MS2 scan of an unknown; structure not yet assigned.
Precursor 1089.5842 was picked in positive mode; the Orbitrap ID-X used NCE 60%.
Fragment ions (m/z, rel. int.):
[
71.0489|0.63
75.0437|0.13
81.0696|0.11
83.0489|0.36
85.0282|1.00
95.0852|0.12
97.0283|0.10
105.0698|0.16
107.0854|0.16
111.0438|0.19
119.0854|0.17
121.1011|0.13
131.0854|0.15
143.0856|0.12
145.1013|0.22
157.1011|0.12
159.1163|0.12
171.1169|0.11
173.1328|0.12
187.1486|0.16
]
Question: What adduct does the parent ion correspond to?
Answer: [M+H]+
Question: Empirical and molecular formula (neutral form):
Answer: C54H88O22
Question: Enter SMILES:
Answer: CC1OC(OC2C(CO)OC(OC3C(O)C(CO)OC(OC4CCC5(C)C(CCC6(C)C5C=CC57OCC8(CCC(C)(C)CC85)C(O)CC67C)C4(C)CO)C3OC3OC(C)C(O)C(O)C3O)C(O)C2O)C(O)C(O)C1O
